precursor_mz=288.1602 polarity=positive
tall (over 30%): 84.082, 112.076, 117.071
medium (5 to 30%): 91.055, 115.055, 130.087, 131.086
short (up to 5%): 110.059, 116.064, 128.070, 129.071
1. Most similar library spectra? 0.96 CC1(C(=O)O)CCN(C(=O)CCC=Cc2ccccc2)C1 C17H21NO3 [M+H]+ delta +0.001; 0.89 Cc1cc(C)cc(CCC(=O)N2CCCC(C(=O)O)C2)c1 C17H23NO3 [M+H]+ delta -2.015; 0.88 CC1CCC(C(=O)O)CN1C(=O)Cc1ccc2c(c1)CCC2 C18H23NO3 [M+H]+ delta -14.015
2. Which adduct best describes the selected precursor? [M+H]+
3. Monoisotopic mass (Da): 287.1521
4. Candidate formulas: C17H21NO3 (+2.7 ppm), C15H23F2NS (+3.5 ppm), C10H18FN7O2 (+8.1 ppm); 17 CHNOPSFCl formulas within 10 ppm
5. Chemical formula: C17H21NO3
6. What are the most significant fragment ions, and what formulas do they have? 117.071 C9H9+, 115.055 C9H7+, 112.076 C6H10NO+, 91.055 C7H7+, 84.082 C5H10N+
7. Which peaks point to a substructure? 91.055 = benzyl/tropylium, 84.082 = tetrahydropyridinium (piperidine type)
8. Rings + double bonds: 8
9. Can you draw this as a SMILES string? O=C(O)C1CCCN(C(=O)CCC=Cc2ccccc2)C1
10. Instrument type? Bruker timsTOF Pro 2
11. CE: 40 eV
12. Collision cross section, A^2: 166.1
